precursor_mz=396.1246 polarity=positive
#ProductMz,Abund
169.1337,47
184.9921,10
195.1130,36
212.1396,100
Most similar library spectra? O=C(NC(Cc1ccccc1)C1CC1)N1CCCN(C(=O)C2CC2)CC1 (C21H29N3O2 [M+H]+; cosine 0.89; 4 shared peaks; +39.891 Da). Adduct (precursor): [M+H]+. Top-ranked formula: C19H23Cl2N3O2. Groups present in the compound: lactam; urea; benzene ring; piperidine; aryl chloride. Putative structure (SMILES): O=C1CC(C2CCCCN2C(=O)NC2CCc3c2ccc(Cl)c3Cl)CN1. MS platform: Orbitrap ID-X. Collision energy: NCE 15.
